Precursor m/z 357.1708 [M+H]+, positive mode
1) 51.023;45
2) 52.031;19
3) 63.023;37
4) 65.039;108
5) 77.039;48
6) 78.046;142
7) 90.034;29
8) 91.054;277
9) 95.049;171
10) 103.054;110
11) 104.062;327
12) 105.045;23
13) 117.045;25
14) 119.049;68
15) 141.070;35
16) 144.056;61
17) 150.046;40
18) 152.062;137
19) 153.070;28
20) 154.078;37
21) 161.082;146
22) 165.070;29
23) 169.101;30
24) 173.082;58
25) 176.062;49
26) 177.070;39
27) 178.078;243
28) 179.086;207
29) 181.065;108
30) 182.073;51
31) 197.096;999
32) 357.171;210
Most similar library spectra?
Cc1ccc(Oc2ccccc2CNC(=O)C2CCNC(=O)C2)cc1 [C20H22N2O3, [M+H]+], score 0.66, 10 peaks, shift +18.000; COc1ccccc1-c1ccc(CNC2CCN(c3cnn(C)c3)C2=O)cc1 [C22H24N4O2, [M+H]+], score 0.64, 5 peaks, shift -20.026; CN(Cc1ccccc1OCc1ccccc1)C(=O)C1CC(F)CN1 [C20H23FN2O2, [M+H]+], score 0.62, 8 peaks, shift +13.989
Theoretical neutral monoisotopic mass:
356.1637
Top-ranked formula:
C22H20N4O
Fragment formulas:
197.096 C14H13O+; 179.086 C14H11+; 178.078 C14H10+; 161.082 C8H9N4+; 104.062 C8H8+; 95.049 C6H7O+; 91.054 C7H7+; 78.046 C6H6+
Compound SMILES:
n1cnc(NCCc2ccc(Oc3ccccc3)cc2)c2cc(N)ccc12
Which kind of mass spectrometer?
Orbitrap ID-X, MSn scans merged into one pseudo-MS2
Collision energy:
stepped or merged NCE 20/40/45/60
